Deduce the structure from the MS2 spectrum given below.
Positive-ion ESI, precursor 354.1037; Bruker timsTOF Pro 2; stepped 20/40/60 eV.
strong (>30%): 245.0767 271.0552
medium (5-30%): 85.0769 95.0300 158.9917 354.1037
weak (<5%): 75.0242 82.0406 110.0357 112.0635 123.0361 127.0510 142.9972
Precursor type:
[M+H]+
Provide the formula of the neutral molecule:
C14H16FN5O3S
Molecular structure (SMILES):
O=C(Nc1cn[nH]c1)N1CCN(S(=O)(=O)c2ccc(F)cc2)CC1
